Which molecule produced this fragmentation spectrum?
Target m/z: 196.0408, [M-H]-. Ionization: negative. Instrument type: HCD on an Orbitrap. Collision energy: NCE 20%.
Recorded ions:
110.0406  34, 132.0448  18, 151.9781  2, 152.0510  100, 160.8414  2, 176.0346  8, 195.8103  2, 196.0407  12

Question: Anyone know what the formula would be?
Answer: C9H8FNO3
Question: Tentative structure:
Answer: CC(=O)Nc1cc(C(=O)O)ccc1F
Question: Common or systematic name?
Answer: 3-acetamido-4-fluorobenzoic acid
